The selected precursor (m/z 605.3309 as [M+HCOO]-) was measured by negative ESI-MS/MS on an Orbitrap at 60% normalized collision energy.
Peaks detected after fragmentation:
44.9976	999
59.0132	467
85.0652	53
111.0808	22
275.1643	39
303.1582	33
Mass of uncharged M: 560.3349
Elemental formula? C32H48O8
Fragment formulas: 303.1582 C18H23O4-, 275.1643 C17H23O3-, 85.0652 C5H9O-, 59.0132 C2H3O2-, 44.9976 CHO2-
Putative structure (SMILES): C12CC(O)C(O)C(C)(C)C1=CCC1C2(C)C(=O)CC2(C)C(C(C)(O)C(=O)C=CC(C)(C)OC(C)=O)C(O)CC12C
Which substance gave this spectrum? CUCURBITACIN Q1
Most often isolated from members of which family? Elaeocarpaceae
